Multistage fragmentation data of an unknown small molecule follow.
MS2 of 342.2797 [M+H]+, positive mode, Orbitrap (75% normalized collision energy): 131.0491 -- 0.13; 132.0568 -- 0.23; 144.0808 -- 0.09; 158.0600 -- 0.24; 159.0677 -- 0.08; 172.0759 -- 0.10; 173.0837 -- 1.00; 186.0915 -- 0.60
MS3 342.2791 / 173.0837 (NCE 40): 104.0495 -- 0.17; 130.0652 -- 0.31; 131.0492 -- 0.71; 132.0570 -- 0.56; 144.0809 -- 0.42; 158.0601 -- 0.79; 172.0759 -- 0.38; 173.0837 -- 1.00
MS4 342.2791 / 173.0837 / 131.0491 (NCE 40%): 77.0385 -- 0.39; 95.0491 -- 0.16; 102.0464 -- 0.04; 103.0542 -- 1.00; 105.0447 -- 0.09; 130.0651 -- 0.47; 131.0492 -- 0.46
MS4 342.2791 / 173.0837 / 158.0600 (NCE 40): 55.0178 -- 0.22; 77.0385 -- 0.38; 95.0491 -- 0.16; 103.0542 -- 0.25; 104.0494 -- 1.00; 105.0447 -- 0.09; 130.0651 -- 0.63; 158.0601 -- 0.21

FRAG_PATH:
C23H36NO+, minus C12H25 gives C11H11NO+, minus C2H4N gives C9H7O+
C23H36NO+, minus C12H25 gives C11H11NO+, minus CH3 gives C10H8NO+
MolecularFormula: C23H35NO. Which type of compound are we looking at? Quinolines and derivatives / Quinolones and derivatives. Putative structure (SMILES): C(CCCCCCCCC)CCCc1cc(=O)c2ccccc2n1C. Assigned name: Dihydroevocarpine. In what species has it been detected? Tetradium ruticarpum.
